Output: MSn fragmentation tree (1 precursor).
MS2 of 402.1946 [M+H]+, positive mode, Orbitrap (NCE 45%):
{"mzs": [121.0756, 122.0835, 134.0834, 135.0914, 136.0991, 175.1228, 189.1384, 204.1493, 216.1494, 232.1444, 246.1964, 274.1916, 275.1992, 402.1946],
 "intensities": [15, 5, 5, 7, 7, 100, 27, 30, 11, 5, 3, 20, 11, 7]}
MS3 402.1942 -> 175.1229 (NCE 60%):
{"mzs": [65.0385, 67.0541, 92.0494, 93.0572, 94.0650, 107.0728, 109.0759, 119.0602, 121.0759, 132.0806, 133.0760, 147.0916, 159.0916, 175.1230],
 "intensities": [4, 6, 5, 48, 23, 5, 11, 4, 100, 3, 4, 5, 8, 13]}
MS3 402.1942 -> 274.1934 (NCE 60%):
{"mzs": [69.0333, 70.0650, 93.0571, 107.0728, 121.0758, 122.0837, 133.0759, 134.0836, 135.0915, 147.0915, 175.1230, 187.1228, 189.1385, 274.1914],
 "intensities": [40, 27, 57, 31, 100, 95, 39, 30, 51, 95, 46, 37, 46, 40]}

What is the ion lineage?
C22H29ClN3O2+ -(C11H14ClNO2)-> C11H15N2+
State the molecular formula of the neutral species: C22H28ClN3O2. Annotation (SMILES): Cc1cc(N2CCC(CNC(=O)C(C)(C)Oc3ccc(Cl)cc3)CC2)ccn1.
